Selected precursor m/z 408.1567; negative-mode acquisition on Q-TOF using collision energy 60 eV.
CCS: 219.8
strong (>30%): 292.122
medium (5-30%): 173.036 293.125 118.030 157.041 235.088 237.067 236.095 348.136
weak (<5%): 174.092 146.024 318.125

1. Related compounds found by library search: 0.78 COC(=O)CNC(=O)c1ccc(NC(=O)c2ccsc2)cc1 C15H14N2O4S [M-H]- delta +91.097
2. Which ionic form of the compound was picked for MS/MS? [M-H]-
3. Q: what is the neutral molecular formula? C22H23N3O5
4. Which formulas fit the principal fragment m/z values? 237.067 C14H9N2O2-, 235.088 C15H11N2O-, 173.036 C9H5N2O2-, 157.041 C9H5N2O-, 118.030 C7H4NO-
5. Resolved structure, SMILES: COC(=O)CNC(=O)c1ccc(NC(=O)c2ccc(N3CCCCC3=O)cc2)cc1
